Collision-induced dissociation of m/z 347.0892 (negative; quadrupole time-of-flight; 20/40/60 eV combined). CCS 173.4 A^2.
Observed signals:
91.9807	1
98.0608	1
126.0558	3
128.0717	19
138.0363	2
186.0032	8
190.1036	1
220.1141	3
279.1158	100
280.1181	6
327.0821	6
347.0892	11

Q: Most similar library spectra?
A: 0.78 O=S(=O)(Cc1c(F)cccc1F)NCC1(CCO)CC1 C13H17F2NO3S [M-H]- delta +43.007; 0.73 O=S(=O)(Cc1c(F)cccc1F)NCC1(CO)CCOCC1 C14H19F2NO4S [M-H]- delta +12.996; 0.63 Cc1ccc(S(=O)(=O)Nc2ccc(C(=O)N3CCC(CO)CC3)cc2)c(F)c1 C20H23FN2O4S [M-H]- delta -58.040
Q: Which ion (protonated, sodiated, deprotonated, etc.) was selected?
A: [M-H]-
Q: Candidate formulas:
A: C14H18F2N2O4S (+2.7 ppm), C12H20F4N2OS2 (+3.3 ppm), C14H21FN2O3S2 (-3.7 ppm), C15H25O3PS2 (-5.2 ppm), C16H17ClN4O3 (-7.0 ppm); 110 CHNOPSFCl formulas within 10 ppm
Q: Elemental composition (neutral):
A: C14H18F2N2O4S
Q: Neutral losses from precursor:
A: FH (hydrogen fluoride) to 327.0821
Q: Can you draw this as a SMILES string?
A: NC(=O)C1(CNS(=O)(=O)Cc2c(F)cccc2F)CCOCC1
